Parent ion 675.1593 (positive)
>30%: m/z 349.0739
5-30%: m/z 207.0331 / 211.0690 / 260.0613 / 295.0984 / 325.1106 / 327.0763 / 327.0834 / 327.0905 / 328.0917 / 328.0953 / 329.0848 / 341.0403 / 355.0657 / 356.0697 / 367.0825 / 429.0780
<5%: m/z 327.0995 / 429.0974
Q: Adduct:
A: [2M+Na]+
Q: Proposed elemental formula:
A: C16H14N4O2S
Q: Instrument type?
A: Bruker timsTOF Pro 2
Q: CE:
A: 40 eV
Q: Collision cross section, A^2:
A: 243.4
